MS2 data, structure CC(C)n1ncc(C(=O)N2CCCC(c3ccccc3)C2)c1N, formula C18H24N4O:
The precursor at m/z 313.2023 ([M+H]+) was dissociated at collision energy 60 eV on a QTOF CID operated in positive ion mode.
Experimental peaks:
strong (>30%): 110.035 [C4H4N3O+] 91.055 [C7H7+]
medium (5-30%): 162.128 [C11H16N+] 145.101 [C11H13+] 134.072 [C7H8N3+] 117.070 [C9H9+] 115.055 [C9H7+]
weak (<5%): 130.078 [C10H10+] 128.062 [C10H8+] 105.070 [C8H9+]
